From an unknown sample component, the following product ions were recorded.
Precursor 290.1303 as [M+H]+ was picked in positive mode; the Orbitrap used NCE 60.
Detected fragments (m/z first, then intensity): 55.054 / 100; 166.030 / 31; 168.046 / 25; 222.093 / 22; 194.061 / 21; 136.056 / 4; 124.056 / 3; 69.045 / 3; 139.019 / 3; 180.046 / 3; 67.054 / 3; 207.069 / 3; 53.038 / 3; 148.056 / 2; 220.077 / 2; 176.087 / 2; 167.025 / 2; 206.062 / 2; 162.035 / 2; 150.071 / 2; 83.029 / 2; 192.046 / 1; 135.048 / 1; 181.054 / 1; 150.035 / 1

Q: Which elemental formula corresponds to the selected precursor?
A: C15H17FN3O2+
Q: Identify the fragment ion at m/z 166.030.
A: C8H5FNO2+
Q: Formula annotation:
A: C15H16FN3O2
Q: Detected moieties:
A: carboxylic acid, aniline nitrogen, benzene ring, piperidine, pyrazole, aryl fluoride
Q: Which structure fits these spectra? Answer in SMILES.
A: O=C(O)c1cc(F)cc(N2CCC(n3cccn3)CC2)c1
Q: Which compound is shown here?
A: 3-(4-(1H-PYRAZOL-1-YL)PIPERIDIN-1-YL)-5-FLUOROBENZOIC ACID
